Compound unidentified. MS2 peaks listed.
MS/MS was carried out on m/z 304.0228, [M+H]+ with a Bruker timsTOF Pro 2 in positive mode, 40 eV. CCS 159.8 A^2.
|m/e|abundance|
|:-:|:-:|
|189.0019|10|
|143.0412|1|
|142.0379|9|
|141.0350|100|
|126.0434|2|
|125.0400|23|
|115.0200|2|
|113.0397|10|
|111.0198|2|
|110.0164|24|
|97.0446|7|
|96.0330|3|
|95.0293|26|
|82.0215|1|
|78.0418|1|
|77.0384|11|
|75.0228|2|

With [M+H]+ as the ion type, we get M = 304.0228 - 1.0073 = 303.0155.
formula_candidates=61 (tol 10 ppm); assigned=C10H10FN3O3S2; error=+2.5 ppm; rdbe=7
Interpreting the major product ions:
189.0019 C7H6FO3S+, loss of C3H5N3S
125.0400 C7H6FO+, loss of C3H5N3O2S2
113.0397 C6H6FO+, loss of C4H5N3O2S2
97.0446 C6H6F+, loss of C4H5N3O3S2
95.0293 C6H4F+, loss of C4H7N3O3S2
77.0384 C6H5+, loss of C4H6FN3O3S2; phenyl
Fragments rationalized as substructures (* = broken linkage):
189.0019 *S(=O)(=O)c1ccc(OC)cc1F
125.0400 *c1ccc(OC)cc1F
113.0397 *Oc1ccc(*)c(F)c1
97.0446 *c1ccc(*)c(F)c1
What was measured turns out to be COc1ccc(S(=O)(=O)Nc2nnc(C)s2)c(F)c1, i.e. C10H10FN3O3S2.
